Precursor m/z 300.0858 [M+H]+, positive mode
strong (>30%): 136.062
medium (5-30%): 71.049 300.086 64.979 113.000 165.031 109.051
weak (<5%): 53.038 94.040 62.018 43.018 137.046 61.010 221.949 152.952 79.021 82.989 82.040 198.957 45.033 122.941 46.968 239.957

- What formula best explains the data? C10H14N5O4P
- Fragment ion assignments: 136.062 C5H6N5+, 71.049 C4H7O+, 64.979 H2O2P+
- IHD? 7
- Compound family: Organoheterocyclic compounds > Imidazopyrimidines > Purines and purine derivatives
- Resolved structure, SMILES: Nc1ncc2ncn(CC3(OCP(=O)(O)O)CC3)c2n1
- Give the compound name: Besifovir
- Which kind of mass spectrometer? Orbitrap ID-X
- CE: stepped or merged NCE 20/30/60
